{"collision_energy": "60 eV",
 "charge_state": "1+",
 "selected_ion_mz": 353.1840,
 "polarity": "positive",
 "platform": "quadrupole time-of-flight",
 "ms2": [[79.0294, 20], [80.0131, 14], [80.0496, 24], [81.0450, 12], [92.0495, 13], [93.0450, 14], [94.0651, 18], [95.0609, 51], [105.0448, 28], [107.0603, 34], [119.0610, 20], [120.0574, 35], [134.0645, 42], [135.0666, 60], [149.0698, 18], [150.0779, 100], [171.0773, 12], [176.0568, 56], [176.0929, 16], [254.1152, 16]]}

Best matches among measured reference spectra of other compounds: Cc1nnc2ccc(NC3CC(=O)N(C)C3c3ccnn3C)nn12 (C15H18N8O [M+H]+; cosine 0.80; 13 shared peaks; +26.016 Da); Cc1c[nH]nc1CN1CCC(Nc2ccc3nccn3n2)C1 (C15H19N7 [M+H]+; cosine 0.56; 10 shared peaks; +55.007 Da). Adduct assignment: [M+H]+. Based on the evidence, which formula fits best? C17H20N8O. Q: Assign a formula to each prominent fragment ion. 150.0779 C6H8N5+, 135.0666 C6H7N4+, 120.0574 C6H6N3+, 107.0603 C6H7N2+, 105.0448 C6H5N2+, 95.0609 C5H7N2+, 80.0496 C5H6N+, 79.0294 C4H3N2+. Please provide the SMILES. Cc1nnc2ccc(NC3CC(=O)N(C4CC4)C3c3ccnn3C)nn12.
